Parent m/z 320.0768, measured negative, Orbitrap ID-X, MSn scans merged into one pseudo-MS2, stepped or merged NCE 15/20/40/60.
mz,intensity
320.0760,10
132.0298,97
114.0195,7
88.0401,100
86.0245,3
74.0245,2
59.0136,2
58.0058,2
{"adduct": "[M-H]-", "precursor_ion": "C15H14NO7-", "fragments": "132.0298 C4H6NO4-; 114.0195 C4H4NO3-; 88.0401 C3H6NO2-; 86.0245 C3H4NO2-", "formula": "C15H15NO7", "smiles": "Cc1cc(=O)oc2c(CN(CC(=O)O)CC(=O)O)c(O)ccc12", "name": "Calcein Blue"}
